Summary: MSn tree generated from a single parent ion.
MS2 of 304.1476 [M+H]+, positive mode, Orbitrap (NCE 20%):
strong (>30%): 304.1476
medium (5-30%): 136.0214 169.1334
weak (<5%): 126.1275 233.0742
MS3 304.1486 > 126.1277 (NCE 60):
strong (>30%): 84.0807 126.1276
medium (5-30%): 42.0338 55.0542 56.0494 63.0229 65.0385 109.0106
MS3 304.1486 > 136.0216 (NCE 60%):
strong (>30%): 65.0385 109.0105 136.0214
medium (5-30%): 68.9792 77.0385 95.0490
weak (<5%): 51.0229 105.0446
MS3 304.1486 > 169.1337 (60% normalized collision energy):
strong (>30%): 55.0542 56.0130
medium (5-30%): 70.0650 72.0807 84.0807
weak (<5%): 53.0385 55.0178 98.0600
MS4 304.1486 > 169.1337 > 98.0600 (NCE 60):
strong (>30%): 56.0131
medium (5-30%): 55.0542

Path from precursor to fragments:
C16H22N3OS+ -(C8H6N2OS)-> C8H16N+
C16H22N3OS+ -(C9H16N2O)-> C7H6NS+
C16H22N3OS+ -(C7H5NS)-> C9H17N2O+ -(C4H9N)-> C5H8NO+
Neutral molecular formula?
C16H21N3OS
Structure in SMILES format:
O=C(NCCCCN1CCCC1)c1nc2ccccc2s1
